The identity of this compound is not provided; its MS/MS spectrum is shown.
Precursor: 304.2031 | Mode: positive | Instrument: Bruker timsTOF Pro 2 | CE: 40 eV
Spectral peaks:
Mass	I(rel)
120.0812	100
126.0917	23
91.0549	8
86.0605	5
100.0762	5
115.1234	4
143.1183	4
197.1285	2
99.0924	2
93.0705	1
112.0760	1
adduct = [M+H]+
formula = C17H25N3O2
name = 1,3,3-trimethyl-4-{3-[(2-methylphenyl)amino]propanoyl}piperazin-2-one
smiles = Cc1ccccc1NCCC(=O)N1CCN(C)C(=O)C1(C)C
